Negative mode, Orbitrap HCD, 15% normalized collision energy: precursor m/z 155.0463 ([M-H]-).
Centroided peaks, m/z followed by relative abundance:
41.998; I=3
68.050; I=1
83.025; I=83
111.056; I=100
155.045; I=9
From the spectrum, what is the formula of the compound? C6H8N2O3
How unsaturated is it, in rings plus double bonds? 4
Annotated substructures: carboxylic acid, imidazole
Suggested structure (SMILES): [nH]1cc(C(=O)O)n(CC)c1=O
Which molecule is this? 1-ethyl-2-hydroxy-1H-imidazole-5-carboxylic acid
